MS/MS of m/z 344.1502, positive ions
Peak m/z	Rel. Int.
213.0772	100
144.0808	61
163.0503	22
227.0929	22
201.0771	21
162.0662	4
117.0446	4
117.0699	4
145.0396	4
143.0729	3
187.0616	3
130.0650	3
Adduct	[M+H]+
Neutral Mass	343.1433
Formula	C20H17N5O
Diagnostic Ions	130.0650 = indolylmethyl (quinolinium)
Smiles	c1coc(-c2ccnc3nc(CCCc4c[nH]c5ccccc45)nn23)c1
Name	7-(2-furyl)-2-[3-(1H-indol-3-yl)propyl][1,2,4]triazolo[1,5-a]pyrimidine
Instrument	Orbitrap ID-X
Collision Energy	60% (normalized)
